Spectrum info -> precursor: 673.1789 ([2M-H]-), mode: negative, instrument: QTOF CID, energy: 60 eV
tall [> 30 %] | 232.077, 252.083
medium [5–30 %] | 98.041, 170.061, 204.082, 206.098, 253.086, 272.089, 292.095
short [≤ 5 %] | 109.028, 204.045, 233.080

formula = C17H14F3NO3
fragments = 292.095 C16H13F3NO-; 272.089 C16H12F2NO-; 252.083 C16H11FNO-; 232.077 C16H10NO-; 206.098 C15H12N-; 204.082 C15H10N-; 170.061 C11H8NO-; 109.028 C4H4F3-
smiles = N1(C(=O)c2ccc3ccccc3c2)CCC(C(=O)O)(C(F)(F)F)C1
